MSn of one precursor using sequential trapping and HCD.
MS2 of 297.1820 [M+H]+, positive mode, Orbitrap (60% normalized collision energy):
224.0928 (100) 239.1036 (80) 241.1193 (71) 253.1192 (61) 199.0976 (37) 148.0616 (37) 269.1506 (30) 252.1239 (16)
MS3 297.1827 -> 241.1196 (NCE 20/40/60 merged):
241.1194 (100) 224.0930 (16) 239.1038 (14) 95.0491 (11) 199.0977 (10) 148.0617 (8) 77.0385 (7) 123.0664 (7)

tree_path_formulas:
C16H21N6+ -(C4H8)-> C12H13N6+
{"formula": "C16H20N6", "smiles": "CCN(CC)c1nc(Nc2ccccc2)c2cnn(C)c2n1"}
